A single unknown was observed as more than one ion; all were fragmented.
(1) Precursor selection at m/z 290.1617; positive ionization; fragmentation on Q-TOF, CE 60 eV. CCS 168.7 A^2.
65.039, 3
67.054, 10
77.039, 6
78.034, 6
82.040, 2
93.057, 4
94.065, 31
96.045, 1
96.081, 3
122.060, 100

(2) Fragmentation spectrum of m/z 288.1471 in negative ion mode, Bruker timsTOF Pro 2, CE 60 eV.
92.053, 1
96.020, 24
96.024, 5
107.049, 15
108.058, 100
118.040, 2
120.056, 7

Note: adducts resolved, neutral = 289.1544 from 290.1617 as [M+H]+; 289.1544 from 288.1471 as [M-H]-.
{"formula": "C14H19N5O2", "fragments": "from the [M+H]+ precursor, 122.060 C7H8NO+, 94.065 C6H8N+, 78.034 C5H4N+, 77.039 C6H5+, 67.054 C5H7+", "smiles": "O=C(NCC1CCOC1c1ncn[nH]1)c1ccc(C)n1C"}
